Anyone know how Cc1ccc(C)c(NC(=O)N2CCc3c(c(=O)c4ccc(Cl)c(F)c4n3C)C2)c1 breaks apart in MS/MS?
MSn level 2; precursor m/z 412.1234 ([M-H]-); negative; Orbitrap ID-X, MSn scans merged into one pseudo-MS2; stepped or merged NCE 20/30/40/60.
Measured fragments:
strong (>30%): 249.022 265.054
medium (5-30%): 80.050 214.054 233.999 235.007 245.048 250.030
weak (<5%): 41.998 120.081 209.071 222.012 223.019 224.027 247.007 412.123
